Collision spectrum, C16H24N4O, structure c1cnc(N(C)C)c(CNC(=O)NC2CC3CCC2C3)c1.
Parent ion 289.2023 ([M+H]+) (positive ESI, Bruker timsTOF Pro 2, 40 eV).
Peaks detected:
92.050	27	C6H6N+
123.093	25	C7H11N2+
135.092	100	C8H11N2+
178.098	7	C9H12N3O+
CCS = 173.3
